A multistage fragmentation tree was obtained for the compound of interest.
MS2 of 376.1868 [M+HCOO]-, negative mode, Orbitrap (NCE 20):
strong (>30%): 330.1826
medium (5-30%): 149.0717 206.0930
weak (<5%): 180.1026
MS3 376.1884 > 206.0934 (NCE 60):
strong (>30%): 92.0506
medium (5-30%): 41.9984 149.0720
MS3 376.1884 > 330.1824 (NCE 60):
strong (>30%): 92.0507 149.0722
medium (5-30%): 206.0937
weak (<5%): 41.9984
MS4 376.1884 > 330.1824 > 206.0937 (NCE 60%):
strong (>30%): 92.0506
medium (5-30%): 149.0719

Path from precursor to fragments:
C19H26N3O5- -(C9H14O3)-> C10H12N3O2-
C19H26N3O5- -(CH2O2)-> C18H24N3O3- -(C8H12O)-> C10H12N3O2-
- Neutral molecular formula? C18H25N3O3
- Structure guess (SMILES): C1CCCC1CCC(=O)NCC(=O)Nc1ccc(C(=O)NC)cc1
